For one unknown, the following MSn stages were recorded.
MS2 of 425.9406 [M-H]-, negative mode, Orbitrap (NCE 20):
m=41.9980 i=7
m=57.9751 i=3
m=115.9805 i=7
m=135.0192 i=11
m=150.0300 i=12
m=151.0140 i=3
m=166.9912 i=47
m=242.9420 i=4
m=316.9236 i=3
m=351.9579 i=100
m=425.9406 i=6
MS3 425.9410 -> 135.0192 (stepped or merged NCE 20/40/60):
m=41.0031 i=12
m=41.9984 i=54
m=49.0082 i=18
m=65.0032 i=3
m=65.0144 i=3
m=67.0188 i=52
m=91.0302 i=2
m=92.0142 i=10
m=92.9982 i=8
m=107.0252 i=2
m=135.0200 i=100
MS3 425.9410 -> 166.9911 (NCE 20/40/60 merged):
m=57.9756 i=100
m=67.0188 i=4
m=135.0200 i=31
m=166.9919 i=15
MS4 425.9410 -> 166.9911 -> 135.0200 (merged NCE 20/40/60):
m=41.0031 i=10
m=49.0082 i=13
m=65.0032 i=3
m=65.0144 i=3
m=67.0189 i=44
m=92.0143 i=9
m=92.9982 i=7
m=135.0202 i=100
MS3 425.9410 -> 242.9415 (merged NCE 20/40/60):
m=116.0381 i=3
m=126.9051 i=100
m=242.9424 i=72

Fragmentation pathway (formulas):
C14H9IN3O3S- -(C8H6INOS)-> C6H3N2O2-
C14H9IN3O3S- -(C8H6INO)-> C6H3N2O2S- -(S)-> C6H3N2O2-
{"formula": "C14H10IN3O3S", "smiles": "O=C(CSc1nnc(-c2ccco2)o1)Nc1ccc(I)cc1"}
